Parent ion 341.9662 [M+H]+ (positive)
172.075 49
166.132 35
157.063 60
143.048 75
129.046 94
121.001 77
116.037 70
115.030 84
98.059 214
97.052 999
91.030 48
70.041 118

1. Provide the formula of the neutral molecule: C10H8BrN5O2S
2. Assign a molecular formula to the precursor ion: C10H9BrN5O2S+
3. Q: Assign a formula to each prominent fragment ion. 97.052 C3H5N4+; 70.041 C2H4N3+
4. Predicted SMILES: Cn1ncnc1NS(=O)(=O)c1cccc(Br)c1C#N
5. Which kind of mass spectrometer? Bruker timsTOF Pro 2
6. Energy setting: 60 eV
7. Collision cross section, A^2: 159.2
